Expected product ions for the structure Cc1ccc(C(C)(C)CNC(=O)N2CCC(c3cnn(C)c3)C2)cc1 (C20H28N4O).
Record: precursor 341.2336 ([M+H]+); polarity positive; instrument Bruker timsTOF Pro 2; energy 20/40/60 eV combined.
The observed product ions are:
94.0658 9
95.0609 16
105.0705 43
123.0923 32
133.0768 7
135.0924 61
152.1189 34
178.0981 41
195.1246 20
341.2342 100
